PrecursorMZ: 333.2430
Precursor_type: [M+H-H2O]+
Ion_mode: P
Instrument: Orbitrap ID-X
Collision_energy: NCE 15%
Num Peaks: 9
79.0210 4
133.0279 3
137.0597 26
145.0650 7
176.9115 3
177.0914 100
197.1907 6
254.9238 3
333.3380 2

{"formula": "C21H34O4", "fragments": "197.1907 C13H25O+, 177.0914 C11H13O2+, 145.0650 C10H9O+, 137.0597 C8H9O2+, 133.0279 C8H5O2+", "rdbe": "5", "class": "Methoxyphenols", "np_class": "Polyketides; Aromatic polyketides; Catechols with side chains", "smiles": "c1(OC)cc(CCC(=O)CC(O)CCCCCCCCC)ccc1O", "name": "10-Gingerol", "main_genus": "Zingiber"}
